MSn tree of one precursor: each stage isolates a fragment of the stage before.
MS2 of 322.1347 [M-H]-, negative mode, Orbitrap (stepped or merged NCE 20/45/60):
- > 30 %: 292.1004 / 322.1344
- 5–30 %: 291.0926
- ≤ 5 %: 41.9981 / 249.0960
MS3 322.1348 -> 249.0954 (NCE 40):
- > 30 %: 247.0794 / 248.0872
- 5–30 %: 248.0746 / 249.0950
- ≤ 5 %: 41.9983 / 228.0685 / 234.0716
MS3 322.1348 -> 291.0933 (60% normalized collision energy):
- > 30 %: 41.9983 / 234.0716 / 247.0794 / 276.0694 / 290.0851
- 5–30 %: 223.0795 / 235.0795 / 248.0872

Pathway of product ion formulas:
C19H17FN3O- -(C2H5N2O)-> C17H12FN-
C19H17FN3O- -(CH5N)-> C18H12FN2O-
1. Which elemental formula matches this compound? C19H18FN3O
2. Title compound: Rucaparib
3. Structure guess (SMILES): CNCc1ccc(-c2[nH]c3cc(F)cc4c3c2CCNC4=O)cc1
